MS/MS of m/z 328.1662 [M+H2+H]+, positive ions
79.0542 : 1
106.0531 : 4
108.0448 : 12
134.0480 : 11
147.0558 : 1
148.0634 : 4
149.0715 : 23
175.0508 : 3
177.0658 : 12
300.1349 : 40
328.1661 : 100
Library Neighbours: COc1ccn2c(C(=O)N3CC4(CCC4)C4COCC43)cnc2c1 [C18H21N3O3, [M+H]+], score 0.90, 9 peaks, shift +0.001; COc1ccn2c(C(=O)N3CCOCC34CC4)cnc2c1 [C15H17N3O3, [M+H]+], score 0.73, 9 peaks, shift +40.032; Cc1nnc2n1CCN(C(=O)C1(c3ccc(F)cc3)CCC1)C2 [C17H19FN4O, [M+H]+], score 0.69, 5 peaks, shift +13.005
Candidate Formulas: C18H19N3O3 (+1.9 ppm), C12H20N7O2P (+5.1 ppm), C9H24N7O2PS (-5.3 ppm), C18H19F4N (-6.4 ppm), C11H16FN9O2 (+6.7 ppm); 38 CHNOPSFCl formulas within 10 ppm
Formula: C18H19N3O3
Precursor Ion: C18H22N3O3+
Name: 2-[1-(3-phenoxypyridine-2-carbonyl)pyrrolidin-3-yl]acetamide
Smiles: NC(=O)CC1CCN(C(=O)c2ncccc2Oc2ccccc2)C1
Instrument: Bruker timsTOF Pro 2
Collision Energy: stepped 20/40/60 eV
Ccs: 180.1
